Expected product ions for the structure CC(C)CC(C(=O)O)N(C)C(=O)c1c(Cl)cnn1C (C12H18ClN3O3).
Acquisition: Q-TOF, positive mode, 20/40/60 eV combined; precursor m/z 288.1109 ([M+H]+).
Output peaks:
80.0379:4 C4H4N2+|87.9954:4|88.0400:10 C3H6NO2+|100.1124:11 C6H14N+|117.0219:18 C4H6ClN2+|143.0011:100 C5H4ClN2O+|242.1057:24 C11H17ClN3O+|288.1114:78 C12H19ClN3O3+
